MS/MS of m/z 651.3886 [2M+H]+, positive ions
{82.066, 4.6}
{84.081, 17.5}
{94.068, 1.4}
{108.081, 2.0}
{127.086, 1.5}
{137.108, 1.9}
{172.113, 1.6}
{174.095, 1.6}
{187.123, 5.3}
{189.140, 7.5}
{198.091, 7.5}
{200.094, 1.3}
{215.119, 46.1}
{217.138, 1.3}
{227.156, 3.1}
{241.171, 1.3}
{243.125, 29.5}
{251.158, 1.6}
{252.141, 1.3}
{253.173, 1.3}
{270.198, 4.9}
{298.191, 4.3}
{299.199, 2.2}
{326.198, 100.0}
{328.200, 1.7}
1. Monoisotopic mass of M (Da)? 325.1903
2. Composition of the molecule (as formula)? C18H23N5O
3. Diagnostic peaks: 84.081 = tetrahydropyridinium (piperidine type)
4. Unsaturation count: 10
5. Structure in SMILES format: Cc1cccc2c1CCN2C(=O)c1nnn(C2CCNCC2)c1C
6. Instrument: Bruker timsTOF Pro 2
7. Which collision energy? 40 eV
8. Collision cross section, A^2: 266.7
